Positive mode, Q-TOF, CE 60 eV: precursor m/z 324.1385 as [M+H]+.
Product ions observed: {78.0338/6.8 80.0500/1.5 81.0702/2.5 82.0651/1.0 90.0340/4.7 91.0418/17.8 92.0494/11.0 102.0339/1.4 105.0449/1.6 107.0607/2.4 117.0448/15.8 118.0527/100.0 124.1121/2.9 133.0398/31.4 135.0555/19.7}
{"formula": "C15H21N3O3S", "groups": "alcohol; sulfonamide; pyridine", "smiles": "c12cccnc1[nH]cc2S(=O)(=O)N1CCC(O)CC(C)(C)C1"}
